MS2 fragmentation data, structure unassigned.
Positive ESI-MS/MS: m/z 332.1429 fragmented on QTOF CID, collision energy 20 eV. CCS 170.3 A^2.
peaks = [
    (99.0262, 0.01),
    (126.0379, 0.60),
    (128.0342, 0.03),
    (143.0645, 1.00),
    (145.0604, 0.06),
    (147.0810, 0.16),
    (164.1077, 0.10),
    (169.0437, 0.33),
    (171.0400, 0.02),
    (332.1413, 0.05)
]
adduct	[M+H]+
neutral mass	331.1354
precursor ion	C17H22N3O2S+
fragments	169.0437 C7H9N2OS+, 164.1077 C10H14NO+, 147.0810 C10H11O+, 143.0645 C6H11N2S+, 126.0379 C6H8NS+
formula	C17H21N3O2S
rdbe	9
smiles	CCc1cnc(CNC(=O)NCCc2ccc3c(c2)CCO3)s1
